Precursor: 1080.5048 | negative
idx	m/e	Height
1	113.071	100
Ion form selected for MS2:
[M+Cl]-
So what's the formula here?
C50H71N13O12
Detected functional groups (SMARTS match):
carboxylic acid; amide; phenol; primary amine; guanidine; benzene ring; pyrrolidine
Report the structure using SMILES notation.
CCC(C)C(NC(=O)C(Cc1ccc(O)cc1)NC(=O)C(NC(=O)C(CCCN=C(N)N)NC(=O)C(N)CC(=O)O)C(C)C)C(=O)NC(Cc1cnc[nH]1)C(=O)N1CCCC1C(=O)NC(Cc1ccccc1)C(=O)O
Can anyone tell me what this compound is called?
Angiotensin ii
Instrument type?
Orbitrap ID-X
CE:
stepped or merged NCE 15/20/60
